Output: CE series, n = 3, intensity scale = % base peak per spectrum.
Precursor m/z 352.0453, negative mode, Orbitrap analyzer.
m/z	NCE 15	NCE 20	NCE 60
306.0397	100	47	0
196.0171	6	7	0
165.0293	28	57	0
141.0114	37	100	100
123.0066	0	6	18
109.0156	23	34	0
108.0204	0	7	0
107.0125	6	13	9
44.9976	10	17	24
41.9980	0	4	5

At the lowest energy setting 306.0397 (C12H9ClN5O3-) is the base peak; at the highest, 141.0114 (C7H6ClO-) is.
adduct	[M+HCOO]-
formula	C12H10ClN5O3
name	4-{5-[(4-chloro-2-methylphenoxy)methyl]-1,2,4-oxadiazol-3-yl}-1,2,5-oxadiazol-3-amine
smiles	Cc1cc(Cl)ccc1OCc1nc(-c2nonc2N)no1
